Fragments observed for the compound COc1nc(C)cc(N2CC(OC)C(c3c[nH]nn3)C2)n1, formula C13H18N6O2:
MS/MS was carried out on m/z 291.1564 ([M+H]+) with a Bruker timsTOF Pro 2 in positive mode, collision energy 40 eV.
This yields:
STRONG, above 30% of base peak: 190.098 / 164.082 / 152.082 / 150.066 / 140.082 / 124.063 / 123.056 / 92.050
